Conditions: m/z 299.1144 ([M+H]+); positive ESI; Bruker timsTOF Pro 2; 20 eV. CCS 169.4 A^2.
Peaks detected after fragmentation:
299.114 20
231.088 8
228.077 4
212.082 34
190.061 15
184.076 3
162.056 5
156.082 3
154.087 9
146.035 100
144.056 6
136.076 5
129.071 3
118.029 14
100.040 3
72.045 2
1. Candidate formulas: C15H14N4O3 (+1.8 ppm), C12H15FN4O4 (-2.0 ppm), C7H15F5N4O3 (+2.3 ppm), C15H22O2S2 (+3.4 ppm), C9H19ClN4O5 (+9.1 ppm); 38 CHNOPSFCl formulas within 10 ppm
2. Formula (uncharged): C15H14N4O3
3. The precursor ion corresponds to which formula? C15H15N4O3+
4. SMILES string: O=C(c1ccc2[nH]nnc2c1)N1CCOC(c2ccco2)C1
